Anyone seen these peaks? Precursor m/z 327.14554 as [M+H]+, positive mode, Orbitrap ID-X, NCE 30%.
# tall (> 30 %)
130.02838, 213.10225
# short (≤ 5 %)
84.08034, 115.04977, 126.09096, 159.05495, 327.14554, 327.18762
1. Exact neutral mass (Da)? 326.1379
2. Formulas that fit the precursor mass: C17H18N4O3 (+1.1 ppm), C9H22N6O5S (+3.1 ppm), C11H19N8O2P (+4.3 ppm); 21 CHNOPSFCl formulas within 5 ppm
3. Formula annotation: C17H18N4O3
4. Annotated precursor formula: C17H19N4O3+
5. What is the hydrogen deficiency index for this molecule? 11
6. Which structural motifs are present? amide, nitrile, benzene ring, piperidine
7. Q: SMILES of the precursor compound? c1(C(=O)N2CCCC(OCc3nc(C)no3)C2)ccc(C#N)cc1
8. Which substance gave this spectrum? 4-{3-[(3-METHYL-1,2,4-OXADIAZOL-5-YL)METHOXY]PIPERIDINE-1-CARBONYL}BENZONITRILE
